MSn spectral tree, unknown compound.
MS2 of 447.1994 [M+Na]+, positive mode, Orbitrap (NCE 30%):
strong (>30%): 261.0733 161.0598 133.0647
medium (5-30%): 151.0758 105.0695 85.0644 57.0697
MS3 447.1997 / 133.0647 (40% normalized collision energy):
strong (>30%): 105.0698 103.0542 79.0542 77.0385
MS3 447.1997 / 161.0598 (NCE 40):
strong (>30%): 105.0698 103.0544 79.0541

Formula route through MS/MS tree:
C22H32NaO8+, minus C13H23NaO7 gives C9H9O+
C22H32NaO8+, minus C12H23NaO6 gives C10H9O2+
Q: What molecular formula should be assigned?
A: C22H32O8
Q: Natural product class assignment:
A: Terpenoids / Monoterpenoids / Iridoids monoterpenoids
Q: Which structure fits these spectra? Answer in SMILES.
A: CC(=O)OC1CC2C(COC(=O)CC(C)C)=COC(OC(=O)CC(C)C)C2C12CO2
Q: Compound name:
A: Didrovaltrate
